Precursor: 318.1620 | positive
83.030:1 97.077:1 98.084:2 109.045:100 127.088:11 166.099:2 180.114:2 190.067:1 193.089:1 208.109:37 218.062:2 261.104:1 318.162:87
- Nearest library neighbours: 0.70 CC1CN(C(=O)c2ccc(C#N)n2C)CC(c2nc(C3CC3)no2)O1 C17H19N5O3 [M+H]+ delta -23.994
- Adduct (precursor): [M+H]+
- Possible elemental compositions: C17H20FN3O2 (+2.4 ppm), C17H23N3OS (-4.6 ppm), C10H17F2N9O (+7.3 ppm), C10H25FN3O5P (+9.9 ppm); 31 CHNOPSFCl formulas within 10 ppm
- Which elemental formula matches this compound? C17H20FN3O2
- Diagnostic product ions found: 109.045 = fluorobenzyl
- Write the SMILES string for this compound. Cc1cc(C(=O)N2CCN(Cc3ccc(F)cc3)CC2C)no1
- Instrument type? Bruker timsTOF Pro 2
- Which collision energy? 20 eV
- CCS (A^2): 178.2
